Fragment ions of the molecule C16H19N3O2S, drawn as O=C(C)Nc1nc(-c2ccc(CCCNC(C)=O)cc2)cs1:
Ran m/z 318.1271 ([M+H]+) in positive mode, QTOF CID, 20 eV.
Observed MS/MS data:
Ion m/z|intensity|Ion
217.080|2|C12H13N2S+
234.106|8|C12H16N3S+
259.091|3|C14H15N2OS+
276.117|90|C14H18N3OS+
278.114|6|
318.127|100|C16H20N3O2S+
Collision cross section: 169.3
